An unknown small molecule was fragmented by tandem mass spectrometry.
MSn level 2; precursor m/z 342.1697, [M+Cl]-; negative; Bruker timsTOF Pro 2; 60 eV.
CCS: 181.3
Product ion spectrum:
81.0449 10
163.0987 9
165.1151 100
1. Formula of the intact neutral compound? C15H25N5O2
2. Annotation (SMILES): C1(CNC(=O)N2CCN(C)C(c3ncc[nH]3)C2)(OC)CCC1
